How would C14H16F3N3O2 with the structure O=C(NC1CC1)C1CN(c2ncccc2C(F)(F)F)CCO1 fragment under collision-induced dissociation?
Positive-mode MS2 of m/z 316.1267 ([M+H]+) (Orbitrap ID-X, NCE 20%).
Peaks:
189.0634/9 <C8H8F3N2+>, 213.0835/7 <C10H11F2N2O+>, 231.0742/100 <C10H10F3N2O+>, 239.0628/4 <C11H9F2N2O2+>, 259.0690/12 <C11H10F3N2O2+>, 296.1209/4 <C14H16F2N3O2+>, 316.1269/75 <C14H17F3N3O2+>
